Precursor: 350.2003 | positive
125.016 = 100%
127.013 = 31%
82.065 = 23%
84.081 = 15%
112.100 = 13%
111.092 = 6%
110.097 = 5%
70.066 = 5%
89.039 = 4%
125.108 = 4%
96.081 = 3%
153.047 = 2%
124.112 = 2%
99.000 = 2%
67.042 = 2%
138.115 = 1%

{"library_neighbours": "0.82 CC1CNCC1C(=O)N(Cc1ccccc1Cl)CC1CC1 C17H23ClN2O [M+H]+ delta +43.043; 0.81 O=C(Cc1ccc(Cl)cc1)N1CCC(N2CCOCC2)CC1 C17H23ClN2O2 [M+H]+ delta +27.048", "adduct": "[M+H]+", "candidate_formulas": "C19H28ClN3O (+2.7 ppm), C14H25F6N3 (-6.4 ppm), C16H32ClN3OS (-7.0 ppm), C12H25ClFN9 (+7.1 ppm); 29 CHNOPSFCl formulas within 10 ppm", "formula": "C19H28ClN3O", "fragments": "125.016 C7H6Cl+; 112.100 C6H12N2+; 111.092 C6H11N2+; 84.081 C5H10N+; 82.065 C5H8N+", "diagnostic_ions": "125.016 = chlorobenzyl, 70.066 = pyrrolinium (proline/pyrrolidine immonium)", "groups": "amide; tertiary amine; benzene ring; pyrrolidine; aryl chloride", "smiles": "CCC(NC(=O)CN1CCC(N2CCCC2)C1)c1ccc(Cl)cc1", "instrument": "Bruker timsTOF Pro 2", "collision_energy": "60 eV", "ccs": "182.4"}
